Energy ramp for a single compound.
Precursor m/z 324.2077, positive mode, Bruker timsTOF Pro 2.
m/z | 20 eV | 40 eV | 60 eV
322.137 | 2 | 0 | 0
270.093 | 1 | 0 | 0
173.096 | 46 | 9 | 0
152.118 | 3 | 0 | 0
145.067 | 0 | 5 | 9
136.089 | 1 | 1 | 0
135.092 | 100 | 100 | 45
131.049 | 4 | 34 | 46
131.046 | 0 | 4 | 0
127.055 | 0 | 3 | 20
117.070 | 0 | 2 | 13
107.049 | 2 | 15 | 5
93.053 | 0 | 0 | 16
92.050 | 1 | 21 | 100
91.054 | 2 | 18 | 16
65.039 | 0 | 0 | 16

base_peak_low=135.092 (C8H11N2+); base_peak_high=92.050 (C6H6N+)
What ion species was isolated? [M+H]+
Determine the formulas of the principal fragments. 173.096 C12H13O+, 135.092 C8H11N2+, 131.049 C9H7O+, 127.055 C10H7+, 117.070 C9H9+, 107.049 C7H7O+, 92.050 C6H6N+, 91.054 C7H7+
Give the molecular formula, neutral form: C20H25N3O
Any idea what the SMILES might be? N(Cc1cccnc1N(C)C)C1CC2(CCC2)Oc2ccccc21
